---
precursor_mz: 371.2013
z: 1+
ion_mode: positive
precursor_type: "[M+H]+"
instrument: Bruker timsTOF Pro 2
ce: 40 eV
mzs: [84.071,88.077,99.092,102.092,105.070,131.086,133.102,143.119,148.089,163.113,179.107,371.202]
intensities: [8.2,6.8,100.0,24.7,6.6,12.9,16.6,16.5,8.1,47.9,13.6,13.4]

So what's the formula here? C18H30N2O4S
What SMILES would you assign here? COc1cc(C)c(S(=O)(=O)N2CCN(CCCO)CC2)cc1C(C)C
